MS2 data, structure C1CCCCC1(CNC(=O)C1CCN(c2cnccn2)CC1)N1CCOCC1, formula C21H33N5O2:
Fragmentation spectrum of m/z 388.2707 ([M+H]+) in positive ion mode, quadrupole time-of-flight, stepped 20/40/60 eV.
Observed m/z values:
strong (>30%): 162.1036 [C9H12N3+] 190.0986 [C10H12N3O+] 301.2038 [C17H25N4O+] 388.2718 [C21H34N5O2+]
medium (5-30%): 95.0859 [C7H11+] 108.0561 [C5H6N3+] 134.0721 [C7H8N3+] 207.1253 [C10H15N4O+]
Ion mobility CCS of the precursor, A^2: 192.3
